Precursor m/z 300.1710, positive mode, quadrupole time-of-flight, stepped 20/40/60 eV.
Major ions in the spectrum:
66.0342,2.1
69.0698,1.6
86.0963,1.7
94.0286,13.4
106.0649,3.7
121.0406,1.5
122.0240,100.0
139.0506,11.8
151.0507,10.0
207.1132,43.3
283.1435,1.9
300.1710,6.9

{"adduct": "[M+H]+", "formula": "C17H21N3O2", "smiles": "CC(C)C(CNC(=O)c1ccc(O)nc1)Nc1ccccc1", "name": "6-hydroxy-N-[3-methyl-2-(phenylamino)butyl]pyridine-3-carboxamide"}
